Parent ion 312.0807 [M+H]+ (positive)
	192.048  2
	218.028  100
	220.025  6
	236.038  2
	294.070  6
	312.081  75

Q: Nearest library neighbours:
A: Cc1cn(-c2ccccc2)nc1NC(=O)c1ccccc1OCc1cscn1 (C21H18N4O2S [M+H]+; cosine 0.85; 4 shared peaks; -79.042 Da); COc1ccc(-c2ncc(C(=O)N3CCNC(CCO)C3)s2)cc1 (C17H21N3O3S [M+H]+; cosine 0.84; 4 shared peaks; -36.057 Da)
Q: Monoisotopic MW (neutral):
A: 311.0728
Q: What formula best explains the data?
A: C16H13N3O2S
Q: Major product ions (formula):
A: 294.070 C16H12N3OS+, 218.028 C11H8NO2S+
Q: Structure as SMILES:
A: COc1ccccc1-c1nc(C(=O)Nc2ccccn2)cs1
Q: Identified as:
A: 2-(2-methoxyphenyl)-N-(pyridin-2-yl)-1,3-thiazole-4-carboxamide
Q: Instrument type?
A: Bruker timsTOF Pro 2
Q: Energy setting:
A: 20 eV
Q: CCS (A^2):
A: 171.8
